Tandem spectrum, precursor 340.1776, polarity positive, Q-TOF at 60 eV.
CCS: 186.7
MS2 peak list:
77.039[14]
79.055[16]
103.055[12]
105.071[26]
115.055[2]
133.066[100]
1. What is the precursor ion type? [M+H]+
2. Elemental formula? C18H21N5O2
3. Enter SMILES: Nc1nccnc1C(=O)N1CCN(Cc2ccc3c(c2)CCO3)CC1
